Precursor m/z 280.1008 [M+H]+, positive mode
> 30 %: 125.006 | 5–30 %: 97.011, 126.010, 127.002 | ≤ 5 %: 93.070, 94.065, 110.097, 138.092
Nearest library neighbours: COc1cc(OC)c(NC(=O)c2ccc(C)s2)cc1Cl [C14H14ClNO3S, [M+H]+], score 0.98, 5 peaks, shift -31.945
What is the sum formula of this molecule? C14H17NO3S
Inferred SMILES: Cc1cscc1C(=O)N1CC2CCC1C(C(=O)O)C2
Instrument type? Bruker timsTOF Pro 2
Collision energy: 40 eV
Collision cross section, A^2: 157.0
